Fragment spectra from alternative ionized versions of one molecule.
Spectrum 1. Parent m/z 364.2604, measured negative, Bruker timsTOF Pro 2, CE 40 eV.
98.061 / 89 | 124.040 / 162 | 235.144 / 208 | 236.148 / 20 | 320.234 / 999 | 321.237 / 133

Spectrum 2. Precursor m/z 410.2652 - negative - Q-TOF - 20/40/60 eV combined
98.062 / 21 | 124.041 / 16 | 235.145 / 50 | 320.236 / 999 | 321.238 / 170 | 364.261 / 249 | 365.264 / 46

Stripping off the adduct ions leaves 365.2677 from 364.2604 as [M-H]-; 365.2670 from 410.2652 as [M+HCOO]-.
What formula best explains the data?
C20H35N3O3
Fragment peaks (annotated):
from the [M-H]- precursor, 320.234 C18H30N3O2-; 235.144 C13H19N2O2-; 124.040 C6H6NO2-; 98.061 C5H8NO-
Report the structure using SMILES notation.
CC(O)C(NC(=O)C1CC1)C(=O)NCC1(N2CCCCC2)CCCCC1
